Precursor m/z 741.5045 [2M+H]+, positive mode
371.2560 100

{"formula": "C20H30N6O", "precursor_ion": "C40H61N12O2+", "instrument": "Bruker timsTOF Pro 2", "collision_energy": "20 eV", "ccs": "283.1"}
